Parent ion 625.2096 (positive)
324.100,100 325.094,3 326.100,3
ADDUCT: [2M+Na]+
NEUTRAL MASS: 301.1110
FORMULA: C13H15N7S
FRAGMENTS: 324.100 C13H15N7NaS+
SMILES: C(C)n1c(SCc2cnn(C)c2)nnc1-c1cnccn1
NAME: 2-(4-ethyl-5-{[(1-methyl-1H-pyrazol-4-yl)methyl]sulfanyl}-4H-1,2,4-triazol-3-yl)pyrazine
INSTRUMENT: Bruker timsTOF Pro 2
COLLISION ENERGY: 20 eV
CCS: 233.8
